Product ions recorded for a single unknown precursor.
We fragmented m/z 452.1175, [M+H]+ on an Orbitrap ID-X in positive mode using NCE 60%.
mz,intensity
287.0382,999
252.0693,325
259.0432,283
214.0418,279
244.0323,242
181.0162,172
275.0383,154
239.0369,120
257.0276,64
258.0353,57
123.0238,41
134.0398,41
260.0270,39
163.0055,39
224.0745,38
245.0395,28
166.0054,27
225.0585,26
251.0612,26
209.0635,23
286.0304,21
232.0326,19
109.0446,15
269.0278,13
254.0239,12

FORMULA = C24H19ClFN3O3
SMILES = c1ccc(-c2nc(=O)n(CC(=O)Nc3ccccc3OCC)c3ccc(Cl)cc23)c(F)c1
